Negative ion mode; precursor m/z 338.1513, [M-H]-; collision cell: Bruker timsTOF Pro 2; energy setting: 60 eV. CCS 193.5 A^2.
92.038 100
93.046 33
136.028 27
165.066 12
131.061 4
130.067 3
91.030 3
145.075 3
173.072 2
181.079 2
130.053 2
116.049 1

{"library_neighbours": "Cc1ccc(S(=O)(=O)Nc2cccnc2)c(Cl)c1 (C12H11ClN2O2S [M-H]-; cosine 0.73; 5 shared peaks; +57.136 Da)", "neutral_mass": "339.1583", "formula": "C19H21N3O3", "smiles": "c1cc2c(c(NC(C)=O)c1)CCN(c1ccc(C(=O)OCC)cn1)C2", "name": "ethyl 6-(5-acetamido-1,2,3,4-tetrahydroisoquinolin-2-yl)pyridine-3-carboxylate"}
